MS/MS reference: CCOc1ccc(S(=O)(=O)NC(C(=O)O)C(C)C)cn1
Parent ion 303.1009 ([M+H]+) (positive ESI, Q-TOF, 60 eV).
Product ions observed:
77.026   11
78.034   7
95.037   100
105.043   2
109.077   8
160.006   5
175.017   3
CCS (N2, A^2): 169.0
